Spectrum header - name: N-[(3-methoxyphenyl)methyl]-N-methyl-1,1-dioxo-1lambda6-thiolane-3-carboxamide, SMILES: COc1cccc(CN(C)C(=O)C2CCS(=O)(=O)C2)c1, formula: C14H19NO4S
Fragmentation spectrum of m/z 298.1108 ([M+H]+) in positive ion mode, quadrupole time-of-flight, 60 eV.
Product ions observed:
mz,intensity,formula
65.0382,11,C5H5+
77.0381,34,C6H5+
78.0461,27,C6H6+
91.0542,100,C7H7+
106.0414,9,C7H6O+
121.0648,54,C8H9O+
